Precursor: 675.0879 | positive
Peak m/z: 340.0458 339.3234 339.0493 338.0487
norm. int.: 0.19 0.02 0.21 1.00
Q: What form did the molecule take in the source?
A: [2M+H]+
Q: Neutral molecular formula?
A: C13H12ClN5O2S
Q: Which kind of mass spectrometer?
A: Bruker timsTOF Pro 2
Q: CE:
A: 20 eV
Q: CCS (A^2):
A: 224.0
